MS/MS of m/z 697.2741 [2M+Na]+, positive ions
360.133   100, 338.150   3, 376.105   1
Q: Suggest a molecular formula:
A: C19H19N3O3
Q: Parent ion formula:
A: C38H38N6NaO6+
Q: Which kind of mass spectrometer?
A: Bruker timsTOF Pro 2
Q: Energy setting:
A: 20/40/60 eV combined
Q: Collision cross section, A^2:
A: 249.3
